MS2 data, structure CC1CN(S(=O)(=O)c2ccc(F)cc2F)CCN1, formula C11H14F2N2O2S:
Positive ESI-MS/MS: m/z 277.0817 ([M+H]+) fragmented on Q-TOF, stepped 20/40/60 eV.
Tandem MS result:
85.0761,1.000 [C4H9N2+] 277.0824,0.809 [C11H15F2N2O2S+] 99.0921,0.101 [C5H11N2+]
100.0997,0.063 [C5H12N2+] 70.0651,0.025 [C4H8N+] 113.0198,0.023 [C6H3F2+]
